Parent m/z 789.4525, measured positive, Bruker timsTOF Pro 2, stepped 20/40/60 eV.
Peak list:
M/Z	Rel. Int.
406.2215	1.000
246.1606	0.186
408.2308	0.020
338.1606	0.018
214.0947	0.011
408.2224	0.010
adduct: [2M+Na]+
formula: C21H29N5O2
rdbe: 10
smiles: C1CCC(c2noc(CN3CC4CCCC4(c4nc(CC5CC5)no4)C3)n2)C1
